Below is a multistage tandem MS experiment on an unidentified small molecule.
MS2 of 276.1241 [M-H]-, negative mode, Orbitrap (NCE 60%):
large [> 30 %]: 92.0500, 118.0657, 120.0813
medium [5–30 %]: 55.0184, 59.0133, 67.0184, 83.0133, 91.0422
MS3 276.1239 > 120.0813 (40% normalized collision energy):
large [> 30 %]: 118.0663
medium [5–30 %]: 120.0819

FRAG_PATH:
C15H18NO4- -(C7H8O4)-> C8H10N-
Question: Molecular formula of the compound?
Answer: C15H19NO4
Question: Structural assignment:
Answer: CCOC1CC1C(=O)Nc1ccc(CCC(=O)O)cc1
